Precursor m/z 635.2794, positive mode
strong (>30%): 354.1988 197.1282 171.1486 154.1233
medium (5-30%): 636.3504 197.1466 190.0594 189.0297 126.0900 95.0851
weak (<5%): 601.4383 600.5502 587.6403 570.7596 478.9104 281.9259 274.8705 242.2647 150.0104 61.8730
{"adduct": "[2M+H]+", "formula": "C14H18F3N3O2", "fragments": "126.0900 C7H12NO+; 95.0851 C7H11+", "rdbe": "6", "smiles": "O=C(NCC1CCCCC1O)Nc1ccc(C(F)(F)F)nc1", "instrument": "Bruker timsTOF Pro 2", "collision_energy": "20/40/60 eV combined", "ccs": "246.7"}
